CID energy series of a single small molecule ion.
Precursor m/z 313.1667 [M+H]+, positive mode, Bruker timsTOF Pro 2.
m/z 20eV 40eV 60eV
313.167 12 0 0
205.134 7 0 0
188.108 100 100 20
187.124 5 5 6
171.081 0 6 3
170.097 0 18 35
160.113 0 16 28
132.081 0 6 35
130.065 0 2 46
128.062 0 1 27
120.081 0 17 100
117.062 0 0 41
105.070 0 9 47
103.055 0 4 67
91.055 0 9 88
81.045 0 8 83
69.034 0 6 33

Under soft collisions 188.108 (C12H14NO+) leads; under hard collisions 120.081 (C8H10N+) leads.
- Which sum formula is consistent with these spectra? C17H20N4O2
- Proposed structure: C(CN1CCCC1=O)(NC(=O)Cc1ccn[nH]1)c1ccccc1
